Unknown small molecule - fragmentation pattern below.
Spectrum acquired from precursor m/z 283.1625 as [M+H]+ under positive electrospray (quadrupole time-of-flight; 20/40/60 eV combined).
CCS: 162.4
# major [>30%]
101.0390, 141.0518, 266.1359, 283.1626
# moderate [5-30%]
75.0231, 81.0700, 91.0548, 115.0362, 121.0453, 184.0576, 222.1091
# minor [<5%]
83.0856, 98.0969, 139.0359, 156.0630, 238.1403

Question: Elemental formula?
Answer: C15H20F2N2O
Question: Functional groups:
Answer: amide, secondary amine, benzene ring, aryl fluoride
Question: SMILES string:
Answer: NC(=O)C1CCCCC1NCCc1ccc(F)c(F)c1
